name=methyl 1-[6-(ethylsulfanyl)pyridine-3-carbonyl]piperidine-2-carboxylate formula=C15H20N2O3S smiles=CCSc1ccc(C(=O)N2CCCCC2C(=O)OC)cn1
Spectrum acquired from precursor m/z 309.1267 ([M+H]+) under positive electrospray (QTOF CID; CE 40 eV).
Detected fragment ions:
"m/z","int","ion"
"82.0659","138","C5H8N+"
"84.0815","169","C5H10N+"
"106.0298","119","C6H4NO+"
"110.0068","183","C5H4NS+"
"112.0226","74","C5H6NS+"
"138.0019","868","C6H4NOS+"
"140.0176","1000","C6H6NOS+"
"142.0872","432","C7H12NO2+"
"166.0334","844","C8H8NOS+"
"168.0490","778","C8H10NOS+"
"187.0877","86","C11H11N2O+"
"188.0947","90","C11H12N2O+"
"215.0824","82","C12H11N2O2+"
"221.0750","122","C11H13N2OS+"
"281.0960","113","C13H17N2O3S+"
"309.1277","192","C15H21N2O3S+"
CCS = 176.8
